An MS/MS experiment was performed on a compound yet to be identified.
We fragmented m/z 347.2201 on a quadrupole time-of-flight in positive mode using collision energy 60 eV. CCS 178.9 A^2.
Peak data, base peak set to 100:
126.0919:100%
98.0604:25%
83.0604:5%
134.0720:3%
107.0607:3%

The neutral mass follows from [M+H]+ as 347.2201 - 1.0073 = 346.2128 Da.
Taking C17H26N6O2 from the 27 candidates at 10 ppm (+3.2 ppm error, RDBE 8).
Taking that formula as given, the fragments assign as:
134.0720 C7H8N3+, loss of C10H19N3O2
126.0919 C7H12NO+, loss of C10H15N5O
107.0607 C6H7N2+, loss of C11H20N4O2
98.0604 C5H8NO+, loss of C12H19N5O
83.0604 C4H7N2+, loss of C13H20N4O2
Possible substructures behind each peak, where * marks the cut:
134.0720 *C(c1nccn1C)N(*)CC
126.0919 *CC1OCCN(CC)C1*
We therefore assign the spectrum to CCN1CCOC(CNC(=O)Cc2cnn(C)c2)C1c1nccn1C, a compound of formula C17H26N6O2.
